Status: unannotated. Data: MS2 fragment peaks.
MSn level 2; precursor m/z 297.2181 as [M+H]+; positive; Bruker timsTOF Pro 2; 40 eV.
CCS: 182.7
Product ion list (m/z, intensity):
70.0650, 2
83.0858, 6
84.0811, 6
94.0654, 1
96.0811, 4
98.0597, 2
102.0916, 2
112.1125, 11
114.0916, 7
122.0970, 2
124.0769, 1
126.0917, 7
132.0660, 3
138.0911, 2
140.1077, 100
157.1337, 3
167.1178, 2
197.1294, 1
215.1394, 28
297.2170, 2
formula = C16H28N2O3
name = 2-(cyclohexyloxy)-N-({hexahydro-1H-pyrrolo[2,1-c][1,4]oxazin-3-yl}methyl)acetamide
smiles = O=C(COC1CCCCC1)NCC1CN2CCCC2CO1
